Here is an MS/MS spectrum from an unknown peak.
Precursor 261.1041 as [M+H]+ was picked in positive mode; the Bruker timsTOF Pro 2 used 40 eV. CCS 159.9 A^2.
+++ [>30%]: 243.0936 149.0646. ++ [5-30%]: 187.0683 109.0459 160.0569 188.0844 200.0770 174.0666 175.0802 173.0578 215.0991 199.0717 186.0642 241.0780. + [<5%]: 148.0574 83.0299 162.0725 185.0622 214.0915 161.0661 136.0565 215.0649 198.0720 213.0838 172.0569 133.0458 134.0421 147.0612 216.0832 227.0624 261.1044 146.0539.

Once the [M+H]+ adduct is accounted for, M = 261.1041 - 1.0073 = 260.0968 Da.
Q: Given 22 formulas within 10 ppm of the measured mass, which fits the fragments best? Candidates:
C11H14F2N2O3 -1.6 ppm, 72%
C14H13FN2O2 +2.8 ppm, 91%
C6H17FN4O4S +5.3 ppm, 77%
C7H10F2N8O +8.7 ppm, 86%
C9H16N4O3S +9.7 ppm, 81%
C14H13FN2O2 accounts for m/z 215.0991 as C13H12FN2+, something the runner-up C7H10F2N8O cannot do.
Looks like C14H13FN2O2 is the answer: fragments fit, +2.8 ppm, RDBE 9.
MS2 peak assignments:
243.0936 C14H12FN2O+, loss of water (H2O)
215.0991 C13H12FN2+, loss of formic acid (or H2O + CO) (CH2O2)
200.0770 C12H9FN2+, loss of C2H5O2
187.0683 C11H8FN2+, loss of C3H6O2
109.0459 C7H6F+, loss of C7H8N2O2; fluorobenzyl
Pieces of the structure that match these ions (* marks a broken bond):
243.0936 *C(=O)c1nn(-c2cc(C)cc(F)c2)c2c1CCC2
215.0991 *c1nn(-c2cc(C)cc(F)c2)c2c1CCC2
200.0770 *c1cc(F)cc(-n2nc(*)c3c2CCC3)c1
109.0459 *c1cc(C)cc(F)c1
Note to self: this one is Cc1cc(F)cc(-n2nc(C(=O)O)c3c2CCC3)c1, C14H13FN2O2.
